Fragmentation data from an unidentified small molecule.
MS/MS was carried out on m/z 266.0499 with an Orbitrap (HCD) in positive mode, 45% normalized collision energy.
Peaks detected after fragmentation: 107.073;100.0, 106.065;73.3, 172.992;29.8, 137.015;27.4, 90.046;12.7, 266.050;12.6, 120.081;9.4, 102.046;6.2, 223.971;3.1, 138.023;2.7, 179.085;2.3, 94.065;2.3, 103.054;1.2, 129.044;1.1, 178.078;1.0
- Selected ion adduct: [M+H]+
- Suggest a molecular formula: C14H13Cl2N
- Molecular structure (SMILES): Nc1ccc(CCc2ccc(Cl)c(Cl)c2)cc1
- Assigned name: 4-(3,4-Dichlorophenethyl)aniline
